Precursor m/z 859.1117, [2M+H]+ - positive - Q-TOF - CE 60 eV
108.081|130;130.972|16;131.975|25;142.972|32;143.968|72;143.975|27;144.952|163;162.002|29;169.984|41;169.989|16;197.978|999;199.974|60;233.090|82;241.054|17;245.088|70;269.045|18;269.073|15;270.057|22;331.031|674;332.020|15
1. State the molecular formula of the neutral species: C18H15ClF3N3O2S
2. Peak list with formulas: 233.090 C10H12F3N2O+, 108.081 C7H10N+
3. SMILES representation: Cc1ccc(C(=O)NCC(F)(F)F)cc1NCc1cnoc1-c1ccc(Cl)s1
